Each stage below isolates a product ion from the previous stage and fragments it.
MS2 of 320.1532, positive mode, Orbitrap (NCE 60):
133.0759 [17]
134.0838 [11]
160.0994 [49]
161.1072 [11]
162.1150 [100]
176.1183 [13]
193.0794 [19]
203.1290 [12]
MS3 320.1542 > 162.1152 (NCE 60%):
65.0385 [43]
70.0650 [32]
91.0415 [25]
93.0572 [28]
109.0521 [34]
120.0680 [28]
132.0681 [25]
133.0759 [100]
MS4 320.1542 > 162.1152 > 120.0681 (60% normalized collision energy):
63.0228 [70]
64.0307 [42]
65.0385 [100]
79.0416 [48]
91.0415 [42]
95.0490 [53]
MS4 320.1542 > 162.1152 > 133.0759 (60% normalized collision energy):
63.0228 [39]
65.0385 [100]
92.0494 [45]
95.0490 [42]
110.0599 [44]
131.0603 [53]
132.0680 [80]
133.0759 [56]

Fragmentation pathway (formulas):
C15H22N5OS+ -(C5H8N3OS)-> C10H14N2+ -(C3H6)-> C7H8N2+
C15H22N5OS+ -(C5H8N3OS)-> C10H14N2+ -(C2H5)-> C8H9N2+
Determine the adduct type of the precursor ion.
[M+H]+
From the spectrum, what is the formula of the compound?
C15H21N5OS
Structure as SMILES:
COC(C)c1nsc(NCc2ccnc(N3CCCC3)c2)n1
